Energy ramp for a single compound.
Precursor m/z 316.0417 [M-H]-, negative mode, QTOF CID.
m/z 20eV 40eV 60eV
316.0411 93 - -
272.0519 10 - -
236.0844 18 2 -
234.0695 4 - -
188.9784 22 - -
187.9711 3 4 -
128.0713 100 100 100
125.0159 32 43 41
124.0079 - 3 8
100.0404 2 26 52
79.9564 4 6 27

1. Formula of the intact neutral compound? C13H16ClNO4S
2. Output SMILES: C1CCC1N(CC(=O)O)S(=O)(=O)Cc1ccccc1Cl
